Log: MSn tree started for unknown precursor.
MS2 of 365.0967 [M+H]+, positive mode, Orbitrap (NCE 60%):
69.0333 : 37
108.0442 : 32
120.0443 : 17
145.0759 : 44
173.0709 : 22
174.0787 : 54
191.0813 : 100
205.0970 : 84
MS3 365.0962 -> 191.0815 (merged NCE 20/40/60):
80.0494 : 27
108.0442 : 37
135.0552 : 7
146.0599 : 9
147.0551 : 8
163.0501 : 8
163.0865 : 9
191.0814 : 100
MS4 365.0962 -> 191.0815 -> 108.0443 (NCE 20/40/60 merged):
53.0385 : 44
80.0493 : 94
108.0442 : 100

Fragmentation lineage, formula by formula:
C17H18FN2O4S+ -(C7H7FO2S)-> C10H11N2O2+
Q: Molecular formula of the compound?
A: C17H17FN2O4S
Q: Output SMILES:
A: COc1ccc(NS(=O)(=O)c2ccccc2F)cc1N1CCCC1=O
